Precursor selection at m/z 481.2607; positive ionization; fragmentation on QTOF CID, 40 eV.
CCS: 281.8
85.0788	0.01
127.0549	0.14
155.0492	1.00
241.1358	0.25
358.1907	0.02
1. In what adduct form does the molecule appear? [2M+H]+
2. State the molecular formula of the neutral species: C15H16N2O
3. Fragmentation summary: 241.1358 C15H17N2O+, 155.0492 C11H7O+, 127.0549 C10H7+
4. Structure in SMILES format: c12ccccc1cc(C(=O)N1CCNCC1)cc2
